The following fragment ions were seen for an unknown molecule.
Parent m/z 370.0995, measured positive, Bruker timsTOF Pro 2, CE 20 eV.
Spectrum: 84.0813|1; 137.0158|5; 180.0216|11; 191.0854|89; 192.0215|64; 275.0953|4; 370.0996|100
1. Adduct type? [M+H]+
2. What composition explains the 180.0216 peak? C9H7ClNO+
3. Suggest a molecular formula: C16H20ClN3O3S
4. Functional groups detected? tertiary amine; sulfonamide; benzene ring; piperidine; aryl chloride
5. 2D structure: CS(=O)(=O)NC1CCCN(Cc2ncc(-c3ccccc3Cl)o2)C1
